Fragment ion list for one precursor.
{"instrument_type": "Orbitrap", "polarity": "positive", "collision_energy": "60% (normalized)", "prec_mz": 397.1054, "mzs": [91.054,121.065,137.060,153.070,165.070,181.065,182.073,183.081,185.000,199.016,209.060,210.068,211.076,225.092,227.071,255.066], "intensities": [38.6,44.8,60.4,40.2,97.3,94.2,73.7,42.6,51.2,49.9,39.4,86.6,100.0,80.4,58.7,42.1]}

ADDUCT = [M+H]+
NEUTRAL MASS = 396.0974
PRECURSOR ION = C18H22O8P+
FRAGMENTS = 199.016 C8H8O4P+; 185.000 C7H6O4P+; 137.060 C8H9O2+; 121.065 C8H9O+; 91.054 C7H7+
FORMULA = C18H21O8P
RDBE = 9
SMILES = COc1ccc(C=Cc2cc(OC)c(OC)c(OC)c2)cc1OP(=O)(O)O
NAME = Fosbretabulin
